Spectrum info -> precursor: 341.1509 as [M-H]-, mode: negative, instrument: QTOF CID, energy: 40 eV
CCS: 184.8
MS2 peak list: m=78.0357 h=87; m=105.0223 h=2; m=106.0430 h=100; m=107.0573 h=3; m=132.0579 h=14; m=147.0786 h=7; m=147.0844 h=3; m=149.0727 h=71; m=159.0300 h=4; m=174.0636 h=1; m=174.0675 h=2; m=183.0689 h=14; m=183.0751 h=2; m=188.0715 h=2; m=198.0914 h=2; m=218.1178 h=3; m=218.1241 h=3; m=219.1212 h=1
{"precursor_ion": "C19H21N2O4-", "fragments": "149.0727 C8H9N2O-, 132.0579 C9H8O-, 106.0430 C7H6O-, 78.0357 C5H4N-", "formula": "C19H22N2O4", "rdbe": "10", "groups": "carboxylic acid, amide, methoxy, benzene ring, pyridine", "smiles": "CCN(C(=O)c1cccc(C(=O)O)n1)C(C)Cc1ccc(OC)cc1", "name": "6-{ethyl[1-(4-methoxyphenyl)propan-2-yl]carbamoyl}pyridine-2-carboxylic acid"}
